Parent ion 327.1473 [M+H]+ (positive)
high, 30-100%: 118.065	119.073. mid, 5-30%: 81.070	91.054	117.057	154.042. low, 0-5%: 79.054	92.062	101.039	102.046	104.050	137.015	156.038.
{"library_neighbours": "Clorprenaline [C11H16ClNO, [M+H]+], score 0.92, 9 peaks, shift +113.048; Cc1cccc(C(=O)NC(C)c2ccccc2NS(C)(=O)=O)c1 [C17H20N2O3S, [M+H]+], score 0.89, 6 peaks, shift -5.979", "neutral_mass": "326.1397", "candidate_formulas": "C16H23ClN2O3 (+0.9 ppm), C17H18F4N2 (-1.8 ppm), C14H20ClFN6 (-6.7 ppm); 44 CHNOPSFCl formulas within 10 ppm", "formula": "C16H23ClN2O3", "fragments": "119.073 C8H9N+; 118.065 C8H8N+; 91.054 C7H7+", "smiles": "COC(CNC(=O)NC1CCC(O)CC1)c1ccc(Cl)cc1", "instrument": "Bruker timsTOF Pro 2", "collision_energy": "60 eV", "ccs": "183.6"}
